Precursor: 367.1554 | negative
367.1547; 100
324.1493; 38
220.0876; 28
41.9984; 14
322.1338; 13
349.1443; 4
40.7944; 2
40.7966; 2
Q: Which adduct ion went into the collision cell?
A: [M-H]-
Q: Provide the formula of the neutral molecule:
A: C23H20N4O
Q: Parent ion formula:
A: C23H19N4O-
Q: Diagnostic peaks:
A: 41.9984 = cyanate
Q: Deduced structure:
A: Cc1ccc(Nc2c(C(N)=O)cnc3cc(-c4ccncc4)ccc23)cc1C
Q: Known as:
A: cFMS Receptor Inhibitor II
Q: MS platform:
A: Orbitrap ID-X
Q: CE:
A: stepped or merged NCE 20/45/60
